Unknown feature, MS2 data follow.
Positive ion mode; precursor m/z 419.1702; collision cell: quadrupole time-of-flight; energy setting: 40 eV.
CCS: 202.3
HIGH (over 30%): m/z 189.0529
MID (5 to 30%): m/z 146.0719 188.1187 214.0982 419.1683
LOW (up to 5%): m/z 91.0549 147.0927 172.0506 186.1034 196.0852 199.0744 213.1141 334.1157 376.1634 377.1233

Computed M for [M+H]+: 419.1702 - 1.0073 = 418.1629
162 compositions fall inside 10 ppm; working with C21H21F3N4O2 (+3.0 ppm; RDBE 12).
Annotated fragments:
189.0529 C9H8F3O+, loss of C12H14N4O
188.1187 C11H14N3+, loss of C10H8F3NO2
172.0506 C9H6N3O+, loss of C12H16F3NO
Proposed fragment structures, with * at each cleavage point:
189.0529 *Cc1cccc(OCC(F)(F)F)c1
188.1187 *c1cnn(-c2ccccn2)c1C(C)C
172.0506 *C(=O)c1cnn(-c2ccccn2)c1*
The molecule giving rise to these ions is CC(C)c1c(C(=O)NCc2cccc(OCC(F)(F)F)c2)cnn1-c1ccccn1 (C21H21F3N4O2).
